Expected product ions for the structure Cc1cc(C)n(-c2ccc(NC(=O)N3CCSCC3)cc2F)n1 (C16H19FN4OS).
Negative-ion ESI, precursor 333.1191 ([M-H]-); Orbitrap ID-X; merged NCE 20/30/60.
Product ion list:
68.050:34 102.038:999 112.985:36 143.061:104 158.072:23 169.065:32 184.088:82 189.071:106 204.094:903 273.117:51 333.120:245
